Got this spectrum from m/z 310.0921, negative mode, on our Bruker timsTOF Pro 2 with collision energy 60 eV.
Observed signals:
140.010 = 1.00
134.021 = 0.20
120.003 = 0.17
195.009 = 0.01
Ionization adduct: [M-H]-
Give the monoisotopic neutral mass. 311.0991
Candidate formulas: C15H18FNO3S (+0.8 ppm), C9H18ClN5O5 (-0.9 ppm), C12H23Cl2N3S (+1.3 ppm), C11H17N7S2 (+2.2 ppm); 42 CHNOPSFCl formulas within 10 ppm
Formula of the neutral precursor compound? C15H18FNO3S
Which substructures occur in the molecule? carboxylic acid, amide, thioether, benzene ring, piperidine, aryl fluoride
Inferred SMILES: CSCc1cc(C(=O)N2CCC(C(=O)O)CC2)ccc1F
Q: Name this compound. 1-{4-fluoro-3-[(methylsulfanyl)methyl]benzoyl}piperidine-4-carboxylic acid
